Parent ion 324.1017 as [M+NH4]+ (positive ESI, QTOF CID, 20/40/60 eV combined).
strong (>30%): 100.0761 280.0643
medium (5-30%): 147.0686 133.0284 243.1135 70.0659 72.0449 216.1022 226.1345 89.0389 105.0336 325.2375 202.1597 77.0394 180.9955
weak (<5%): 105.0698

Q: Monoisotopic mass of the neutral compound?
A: 306.0674
Q: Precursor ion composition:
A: C14H18N3O4S+
Q: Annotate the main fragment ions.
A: 280.0643 C13H14NO4S+; 180.9955 C8H5O3S+; 100.0761 C5H10NO+; 89.0389 C7H5+; 77.0394 C6H5+; 70.0659 C4H8N+
Q: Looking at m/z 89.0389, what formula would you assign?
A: C7H5+
Q: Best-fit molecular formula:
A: C14H14N2O4S
Q: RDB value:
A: 9
Q: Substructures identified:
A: nitrile; sulfonamide; benzene ring; furan
Q: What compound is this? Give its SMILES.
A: CN(C1(C#N)CCOC1)S(=O)(=O)c1cc2ccccc2o1
